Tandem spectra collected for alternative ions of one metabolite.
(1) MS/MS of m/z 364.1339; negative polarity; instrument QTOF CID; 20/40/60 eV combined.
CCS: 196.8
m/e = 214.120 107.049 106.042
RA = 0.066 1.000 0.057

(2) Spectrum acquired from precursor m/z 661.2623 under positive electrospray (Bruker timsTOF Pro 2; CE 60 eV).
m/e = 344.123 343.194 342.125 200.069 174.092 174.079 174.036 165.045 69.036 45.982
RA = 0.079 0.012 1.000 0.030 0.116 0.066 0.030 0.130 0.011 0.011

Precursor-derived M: 319.1357 from 364.1339 as [M+HCOO]-; 319.1365 from 661.2623 as [2M+Na]+.
{"formula": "C16H21N3O2S", "fragments": "from the [M+HCOO]- precursor, 107.049 C7H7O-", "smiles": "Cc1nc(C(C)NC(=O)NCCOc2ccccc2C)cs1"}
